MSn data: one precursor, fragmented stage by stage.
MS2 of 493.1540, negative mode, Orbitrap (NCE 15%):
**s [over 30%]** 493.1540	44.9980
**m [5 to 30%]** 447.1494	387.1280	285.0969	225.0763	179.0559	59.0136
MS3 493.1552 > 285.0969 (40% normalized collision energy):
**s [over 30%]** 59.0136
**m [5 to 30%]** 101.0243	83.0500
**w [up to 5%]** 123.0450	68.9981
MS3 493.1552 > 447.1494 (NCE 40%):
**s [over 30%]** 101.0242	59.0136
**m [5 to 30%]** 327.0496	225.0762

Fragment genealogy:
C20H29O14- -(C7H12O7)-> C13H17O7-
C20H29O14- -(CH2O2)-> C19H27O12-
ADDUCT	[M+HCOO]-
FORMULA	C19H28O12
CLASS	Terpene glycosides
SMILES	C(=O)(OC)C1=COC(OC2OC(CO)C(O)C(O)C2O)C2C1C(O)CC2(C)OC(C)=O
NAME	8-O-Acetyl shanzhiside methyl ester
MAIN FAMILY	Lamiaceae
